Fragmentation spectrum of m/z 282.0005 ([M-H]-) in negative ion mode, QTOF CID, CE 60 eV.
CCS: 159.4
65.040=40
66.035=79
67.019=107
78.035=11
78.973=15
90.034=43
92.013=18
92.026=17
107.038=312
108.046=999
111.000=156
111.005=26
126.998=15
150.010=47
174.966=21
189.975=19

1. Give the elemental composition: C12H10ClNO3S
2. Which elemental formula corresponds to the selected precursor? C12H9ClNO3S-
3. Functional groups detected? phenol, aniline nitrogen, sulfonamide, benzene ring, aryl chloride
4. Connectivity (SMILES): c1cc(Cl)ccc1S(=O)(=O)Nc1cccc(O)c1
